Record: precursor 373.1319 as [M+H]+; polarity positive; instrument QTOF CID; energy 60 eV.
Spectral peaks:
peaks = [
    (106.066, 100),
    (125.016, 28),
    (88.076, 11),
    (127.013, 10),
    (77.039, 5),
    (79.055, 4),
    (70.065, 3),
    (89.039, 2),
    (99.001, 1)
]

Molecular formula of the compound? C20H21ClN2O3. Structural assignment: C(=O)(Cc1ccccc1Cl)Nc1ccc(CC(=O)N2CCOCC2)cc1.
